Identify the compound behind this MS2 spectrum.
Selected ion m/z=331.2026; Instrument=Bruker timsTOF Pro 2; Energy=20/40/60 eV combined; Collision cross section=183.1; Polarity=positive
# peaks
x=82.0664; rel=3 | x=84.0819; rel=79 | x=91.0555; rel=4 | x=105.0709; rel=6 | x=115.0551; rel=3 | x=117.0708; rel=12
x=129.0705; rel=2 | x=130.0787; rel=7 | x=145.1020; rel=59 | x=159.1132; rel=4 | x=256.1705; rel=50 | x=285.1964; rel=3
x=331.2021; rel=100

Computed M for [M+H]+: 331.2026 - 1.0073 = 330.1953
Considering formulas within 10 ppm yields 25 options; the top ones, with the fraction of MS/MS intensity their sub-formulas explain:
C19H26N2O3 +3.0 ppm, 100%
C17H23FN6 -4.5 ppm, 98%
C13H27N6O2P +6.1 ppm, 98%
C12H23FN8O2 +7.6 ppm, 98%
m/z 159.1132: C7H15N2O2+ (C19H26N2O3); unassigned (C17H23FN6).
On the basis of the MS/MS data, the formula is C19H26N2O3 (+3.0 ppm; 8 rings and double bonds).
The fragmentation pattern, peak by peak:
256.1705 C17H22NO+, loss of glycine (C2H5NO2)
145.1020 C11H13+, loss of C8H14N2O3
130.0787 C10H10+, loss of C9H17N2O3
117.0708 C9H9+, loss of C10H18N2O3
84.0819 C5H10N+, loss of C14H17NO3
Substructure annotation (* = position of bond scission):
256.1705 *C1(C)CCN(C(=O)Cc2ccc3c(c2)CCCC3)C1
145.1020 *Cc1ccc2c(c1)CCCC2
130.0787 *c1ccc2c(c1)CCCC2
84.0819 *N1CCC(*)(C)C1
Hence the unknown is CC1(NCC(=O)O)CCN(C(=O)Cc2ccc3c(c2)CCCC3)C1, corresponding to C19H26N2O3.
